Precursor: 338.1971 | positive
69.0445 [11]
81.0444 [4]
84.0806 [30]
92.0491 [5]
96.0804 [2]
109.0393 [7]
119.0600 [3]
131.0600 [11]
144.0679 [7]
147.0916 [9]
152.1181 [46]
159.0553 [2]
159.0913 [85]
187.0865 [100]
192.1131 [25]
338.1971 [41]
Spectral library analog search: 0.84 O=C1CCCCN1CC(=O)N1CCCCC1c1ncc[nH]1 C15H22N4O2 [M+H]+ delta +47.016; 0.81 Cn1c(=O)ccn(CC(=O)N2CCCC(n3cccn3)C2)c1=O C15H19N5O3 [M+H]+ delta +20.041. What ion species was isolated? [M+H]+. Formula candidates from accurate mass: C11H27N7O3S (+0.6 ppm), C19H23N5O (-1.3 ppm), C11H25ClFN9 (-2.1 ppm), C16H29F2NO2S (+3.3 ppm); 11 CHNOPSFCl formulas within 5 ppm. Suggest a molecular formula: C19H23N5O. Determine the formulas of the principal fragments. 187.0865 C11H11N2O+, 159.0913 C10H11N2+, 152.1181 C8H14N3+. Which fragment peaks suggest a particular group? 84.0806 = tetrahydropyridinium (piperidine type). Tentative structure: CCc1nc2ccccc2n1CC(=O)N1CCCCC1c1ncc[nH]1. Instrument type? Orbitrap ID-X. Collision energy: merged NCE 20/30/60.
